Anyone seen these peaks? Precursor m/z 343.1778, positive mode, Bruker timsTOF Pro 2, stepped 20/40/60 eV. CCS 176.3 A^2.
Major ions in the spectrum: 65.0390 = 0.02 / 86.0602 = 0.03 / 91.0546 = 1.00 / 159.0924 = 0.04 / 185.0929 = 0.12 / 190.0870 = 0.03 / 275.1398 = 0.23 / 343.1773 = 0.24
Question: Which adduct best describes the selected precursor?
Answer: [M+H]+
Question: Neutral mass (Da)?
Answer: 342.1692
Question: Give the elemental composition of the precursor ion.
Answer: C18H23N4O3+
Question: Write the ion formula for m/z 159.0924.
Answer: C10H11N2+
Question: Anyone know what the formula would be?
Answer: C18H22N4O3
Question: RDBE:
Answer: 10
Question: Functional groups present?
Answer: amide, lactam, benzene ring, morpholine, pyrazole
Question: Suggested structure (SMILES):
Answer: CC(Cn1cccn1)NC(=O)C1COCC(=O)N1Cc1ccccc1
